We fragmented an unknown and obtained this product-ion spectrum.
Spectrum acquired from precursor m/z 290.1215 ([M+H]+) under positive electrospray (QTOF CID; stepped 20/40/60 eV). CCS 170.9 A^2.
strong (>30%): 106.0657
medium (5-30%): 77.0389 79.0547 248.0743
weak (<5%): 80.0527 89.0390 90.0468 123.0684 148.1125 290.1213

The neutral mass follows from [M+H]+ as 290.1215 - 1.0073 = 289.1142 Da.
Accurate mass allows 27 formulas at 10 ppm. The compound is C16H19NO2S (+2.0 ppm, 8 rings plus double bonds).
Peak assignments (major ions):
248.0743 C13H14NO2S+, loss of propene (C3H6)
148.1125 C10H14N+, loss of C6H6O2S
106.0657 C7H8N+, loss of C9H12O2S
90.0468 C7H6+, loss of C9H14NO2S
79.0547 C6H7+, loss of C10H13NO2S
77.0389 C6H5+, loss of C10H15NO2S; phenyl
What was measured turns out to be CC(C)Nc1cccc(CS(=O)(=O)c2ccccc2)c1, i.e. C16H19NO2S.
Some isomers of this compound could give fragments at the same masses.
